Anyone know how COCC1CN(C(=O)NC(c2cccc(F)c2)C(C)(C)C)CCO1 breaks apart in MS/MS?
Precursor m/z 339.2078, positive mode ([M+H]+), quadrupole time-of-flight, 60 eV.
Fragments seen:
74.060 ... 29 [C3H8NO+]
77.039 ... 16 [C6H5+]
80.049 ... 2 [C5H6N+]
82.066 ... 5 [C5H8N+]
83.030 ... 10
100.076 ... 28 [C5H10NO+]
103.054 ... 59
109.045 ... 100 [C7H6F+]
123.061 ... 46
132.103 ... 10 [C6H14NO2+]
